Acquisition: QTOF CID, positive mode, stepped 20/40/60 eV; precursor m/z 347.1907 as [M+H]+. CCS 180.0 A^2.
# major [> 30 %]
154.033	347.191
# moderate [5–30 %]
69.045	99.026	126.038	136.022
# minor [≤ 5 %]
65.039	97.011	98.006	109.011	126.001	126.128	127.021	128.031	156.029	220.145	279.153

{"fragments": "154.033 C7H8NOS+, 126.038 C6H8NS+, 69.045 C3H5N2+", "formula": "C18H26N4OS", "rdbe": "8", "groups": "amide, piperidine, imidazole, thiazole", "smiles": "CC(C)c1ncsc1C(=O)N1CCC(CCCn2ccnc2)CC1"}
